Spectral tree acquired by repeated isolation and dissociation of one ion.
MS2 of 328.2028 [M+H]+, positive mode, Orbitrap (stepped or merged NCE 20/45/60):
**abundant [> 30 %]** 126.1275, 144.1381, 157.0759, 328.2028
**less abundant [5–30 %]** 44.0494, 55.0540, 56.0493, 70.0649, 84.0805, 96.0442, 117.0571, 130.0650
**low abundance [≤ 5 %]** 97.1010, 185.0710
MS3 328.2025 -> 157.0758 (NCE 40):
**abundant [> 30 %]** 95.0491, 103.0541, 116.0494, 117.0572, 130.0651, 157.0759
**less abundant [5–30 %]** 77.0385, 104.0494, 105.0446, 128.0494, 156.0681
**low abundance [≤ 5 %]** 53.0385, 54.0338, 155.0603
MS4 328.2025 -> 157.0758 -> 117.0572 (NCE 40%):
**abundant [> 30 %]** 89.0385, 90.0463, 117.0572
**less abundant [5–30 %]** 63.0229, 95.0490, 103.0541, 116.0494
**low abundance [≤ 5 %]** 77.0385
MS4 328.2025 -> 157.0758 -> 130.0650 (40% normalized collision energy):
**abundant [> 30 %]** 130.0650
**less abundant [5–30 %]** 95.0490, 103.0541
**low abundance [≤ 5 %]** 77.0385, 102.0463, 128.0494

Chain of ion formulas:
C19H26N3O2+ -(C9H17NO2)-> C10H9N2+ -(C2H2N)-> C8H7N+
C19H26N3O2+ -(C9H17NO2)-> C10H9N2+ -(CHN)-> C9H8N+
Give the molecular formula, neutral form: C19H25N3O2
Putative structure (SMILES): CCC1(CO)CCN(C(=O)Cc2ccn(-c3ccccc3)n2)CC1
